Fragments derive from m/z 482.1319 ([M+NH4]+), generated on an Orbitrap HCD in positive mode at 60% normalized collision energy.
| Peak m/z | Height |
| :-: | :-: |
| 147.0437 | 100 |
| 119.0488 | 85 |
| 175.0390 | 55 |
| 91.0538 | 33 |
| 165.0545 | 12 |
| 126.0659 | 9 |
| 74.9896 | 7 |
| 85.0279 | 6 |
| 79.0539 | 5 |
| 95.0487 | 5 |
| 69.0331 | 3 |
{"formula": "C18H24O12S", "smiles": "CSC(=O)OCC1=CC(O)C2C(C(=O)O)=COC(OC3OC(CO)C(O)C(O)C3O)C12", "name": "paederosidic acid"}
